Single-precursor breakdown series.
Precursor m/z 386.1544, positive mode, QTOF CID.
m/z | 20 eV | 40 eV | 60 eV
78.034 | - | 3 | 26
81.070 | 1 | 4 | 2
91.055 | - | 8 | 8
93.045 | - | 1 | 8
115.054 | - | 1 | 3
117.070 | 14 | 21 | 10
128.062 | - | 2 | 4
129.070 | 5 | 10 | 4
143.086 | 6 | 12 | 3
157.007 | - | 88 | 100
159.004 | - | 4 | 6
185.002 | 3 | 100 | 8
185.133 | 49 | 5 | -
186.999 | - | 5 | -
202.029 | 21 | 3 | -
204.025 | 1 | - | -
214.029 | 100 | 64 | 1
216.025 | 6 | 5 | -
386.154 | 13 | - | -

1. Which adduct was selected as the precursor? [M+H]+
2. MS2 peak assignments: 185.133 C14H17+; 185.002 C6H5N2O3S+; 157.007 C5H5N2O2S+; 143.086 C11H11+; 117.070 C9H9+; 78.034 C5H4N+
3. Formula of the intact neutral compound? C20H23N3O3S
4. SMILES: NS(=O)(=O)c1ccc(C(=O)N2CC3(CCCCC3)C2c2ccccc2)nc1
5. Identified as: 6-{1-phenyl-2-azaspiro[3.5]nonane-2-carbonyl}pyridine-3-sulfonamide
